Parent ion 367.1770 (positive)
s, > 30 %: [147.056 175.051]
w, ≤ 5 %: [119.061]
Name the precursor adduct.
[M+H]+
Predicted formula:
C20H22N4O3
Ring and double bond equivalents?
12
Give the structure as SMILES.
COc1cccc(N2CCN(C(=O)c3ccc4[nH]c(=O)n(C)c4c3)CC2)c1
Record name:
6-[4-(3-methoxyphenyl)piperazine-1-carbonyl]-1-methyl-2,3-dihydro-1H-1,3-benzodiazol-2-one
Which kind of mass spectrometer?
Bruker timsTOF Pro 2
CE:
40 eV
CCS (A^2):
197.5
